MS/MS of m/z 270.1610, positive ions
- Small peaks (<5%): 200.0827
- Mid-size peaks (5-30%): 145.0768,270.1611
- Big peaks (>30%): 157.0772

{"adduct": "[M+H]+", "candidate_formulas": "C13H20FN3O2 (-0.9 ppm), C16H19N3O (+3.4 ppm), C8H23N5O3S (+5.8 ppm), C13H23N3OS (-9.1 ppm); 12 CHNOPSFCl formulas within 10 ppm", "formula": "C16H19N3O", "precursor_ion": "C16H20N3O+", "fragments": "157.0772 C10H9N2+; 145.0768 C9H9N2+", "smiles": "CC1(CC(=O)NCc2ccc(-c3c[nH]cn3)cc2)CC1", "name": "N-{[4-(1H-imidazol-4-yl)phenyl]methyl}-2-(1-methylcyclopropyl)acetamide", "instrument": "Bruker timsTOF Pro 2", "collision_energy": "20 eV", "ccs": "180.2"}
